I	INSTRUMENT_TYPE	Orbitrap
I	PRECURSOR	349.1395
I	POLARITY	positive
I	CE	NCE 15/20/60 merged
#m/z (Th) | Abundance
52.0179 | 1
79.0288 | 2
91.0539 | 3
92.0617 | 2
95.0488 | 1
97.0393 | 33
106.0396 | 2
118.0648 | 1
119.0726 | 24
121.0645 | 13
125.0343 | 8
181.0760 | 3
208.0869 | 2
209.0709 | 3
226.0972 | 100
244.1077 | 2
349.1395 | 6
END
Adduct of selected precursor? [M+H]+
Proposed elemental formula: C18H16N6O2
Top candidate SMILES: O=C(NCc1cccc(CNC(=O)c2cnccn2)c1)c1cnccn1
